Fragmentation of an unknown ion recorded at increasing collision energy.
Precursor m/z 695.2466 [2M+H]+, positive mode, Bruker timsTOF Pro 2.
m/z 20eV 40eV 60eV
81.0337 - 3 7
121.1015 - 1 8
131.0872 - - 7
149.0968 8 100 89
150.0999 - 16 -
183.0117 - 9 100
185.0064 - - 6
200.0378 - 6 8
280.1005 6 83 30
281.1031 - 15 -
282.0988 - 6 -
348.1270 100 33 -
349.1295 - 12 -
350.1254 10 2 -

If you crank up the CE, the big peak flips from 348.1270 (C18H22NO4S+) to 183.0117 (C8H7O3S+).
1. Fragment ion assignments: 348.1270 C18H22NO4S+; 280.1005 C14H18NO3S+; 183.0117 C8H7O3S+; 149.0968 C10H13O+
2. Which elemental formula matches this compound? C18H21NO4S
3. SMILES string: CC1CCN(C(=O)c2cccc(S(C)(=O)=O)c2)C(c2ccco2)C1
4. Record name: 2-(furan-2-yl)-1-(3-methanesulfonylbenzoyl)-4-methylpiperidine
